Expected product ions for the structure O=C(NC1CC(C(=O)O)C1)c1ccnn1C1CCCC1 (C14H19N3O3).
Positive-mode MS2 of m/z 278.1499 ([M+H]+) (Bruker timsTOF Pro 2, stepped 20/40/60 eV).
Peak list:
70.0651=3% C4H8N+|71.0491=3% C4H7O+|94.0402=3% C4H4N3+|95.0243=58% C4H3N2O+|99.0444=8% C5H7O2+|131.0608=2% C8H7N2+|147.0560=2% C8H7N2O+|148.0872=2% C8H10N3+|192.0772=100% C9H10N3O2+|210.0874=18% C9H12N3O3+|278.1495=4% C14H20N3O3+
